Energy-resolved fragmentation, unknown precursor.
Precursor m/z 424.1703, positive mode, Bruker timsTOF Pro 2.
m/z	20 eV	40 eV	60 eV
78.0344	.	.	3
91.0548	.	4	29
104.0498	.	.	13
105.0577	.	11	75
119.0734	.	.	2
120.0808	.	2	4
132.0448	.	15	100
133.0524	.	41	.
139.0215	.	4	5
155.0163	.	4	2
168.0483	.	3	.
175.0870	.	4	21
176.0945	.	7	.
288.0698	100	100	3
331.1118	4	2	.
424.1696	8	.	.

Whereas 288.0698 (C15H14NO3S+) is the most intense fragment under gentle conditions, 132.0448 (C8H6NO+) prevails under harsh ones.
Ion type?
[M+H]+
Key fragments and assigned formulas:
288.0698 C15H14NO3S+, 175.0870 C10H11N2O+, 133.0524 C8H7NO+, 132.0448 C8H6NO+, 105.0577 C7H7N+, 104.0498 C7H6N+, 91.0548 C7H7+
Molecular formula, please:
C23H25N3O3S
Identify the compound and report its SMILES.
c1(C)ccc(S(=O)(=O)N(C)c2ccc(C(=O)N3CCn4cccc4C3C)cc2)cc1
